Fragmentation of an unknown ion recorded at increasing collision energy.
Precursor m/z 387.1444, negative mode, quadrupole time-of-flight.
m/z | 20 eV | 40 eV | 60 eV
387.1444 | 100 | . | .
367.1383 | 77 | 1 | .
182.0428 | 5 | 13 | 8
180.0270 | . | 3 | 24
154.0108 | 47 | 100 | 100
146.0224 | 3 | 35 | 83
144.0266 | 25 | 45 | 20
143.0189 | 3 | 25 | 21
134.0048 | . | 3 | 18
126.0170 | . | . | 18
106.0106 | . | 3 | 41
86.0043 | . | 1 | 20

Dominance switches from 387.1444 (C20H18F3N4O-) to 154.0108 (C7H2F2NO-) across the collision energy range.
1. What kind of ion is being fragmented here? [M-H]-
2. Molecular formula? C20H19F3N4O
3. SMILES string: Cc1nn(-c2ccccc2)c(C)c1NC(C)C(=O)Nc1ccc(F)c(F)c1F
